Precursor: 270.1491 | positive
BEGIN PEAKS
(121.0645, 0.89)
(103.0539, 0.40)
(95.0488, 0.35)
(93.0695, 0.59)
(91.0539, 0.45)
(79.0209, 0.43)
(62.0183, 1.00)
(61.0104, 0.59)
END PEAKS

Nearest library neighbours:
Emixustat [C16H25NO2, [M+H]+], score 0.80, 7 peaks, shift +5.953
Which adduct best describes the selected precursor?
[M+H-H2O]+
Neutral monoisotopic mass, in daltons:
287.1521
What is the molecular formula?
C17H21NO3
Which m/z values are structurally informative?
91.0539 = benzyl/tropylium
Superclass/class:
Benzene and substituted derivatives / Phenethylamines
Propose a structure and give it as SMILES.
CC(NCCc1ccc(O)cc1)C(O)c1ccc(O)cc1
Exam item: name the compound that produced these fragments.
ritodrine
Instrument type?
Orbitrap ID-X
Collision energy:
60% (normalized)
